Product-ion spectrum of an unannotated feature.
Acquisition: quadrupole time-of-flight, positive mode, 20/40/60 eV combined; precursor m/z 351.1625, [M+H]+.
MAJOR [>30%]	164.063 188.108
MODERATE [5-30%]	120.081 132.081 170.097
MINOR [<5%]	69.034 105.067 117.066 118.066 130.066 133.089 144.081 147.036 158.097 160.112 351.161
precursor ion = C20H20FN4O+
fragments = 188.108 C12H14NO+, 164.063 C8H7FN3+, 132.081 C9H10N+, 120.081 C8H10N+
formula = C20H19FN4O
rdbe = 13
groups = lactam; aniline nitrogen; benzene ring; pyrimidine; aryl fluoride
smiles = CC(Nc1ncnc2c(F)cccc12)c1ccc(N2CCCC2=O)cc1
